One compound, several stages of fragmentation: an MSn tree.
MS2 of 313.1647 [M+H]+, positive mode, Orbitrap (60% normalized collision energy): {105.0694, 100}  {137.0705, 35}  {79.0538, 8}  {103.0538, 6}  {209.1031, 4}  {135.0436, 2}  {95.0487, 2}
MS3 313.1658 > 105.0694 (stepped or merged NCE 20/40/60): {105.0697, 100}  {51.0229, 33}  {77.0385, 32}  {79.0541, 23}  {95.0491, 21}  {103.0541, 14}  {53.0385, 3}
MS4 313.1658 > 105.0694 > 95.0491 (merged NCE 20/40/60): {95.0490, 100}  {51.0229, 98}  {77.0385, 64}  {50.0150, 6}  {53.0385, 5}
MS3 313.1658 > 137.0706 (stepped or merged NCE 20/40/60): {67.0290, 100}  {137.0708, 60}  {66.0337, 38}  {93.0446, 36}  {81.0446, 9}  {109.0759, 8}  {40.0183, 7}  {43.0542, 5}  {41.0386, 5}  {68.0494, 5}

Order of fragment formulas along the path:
C17H21N4O2+ -(C9H12N4O2)-> C8H9+
Formula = C17H20N4O2
Smiles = CC(NC(=O)c1cc(N2CCOCC2)ncn1)c1ccccc1
Name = 6-morpholino-N-(1-phenylethyl)pyrimidine-4-carboxamide
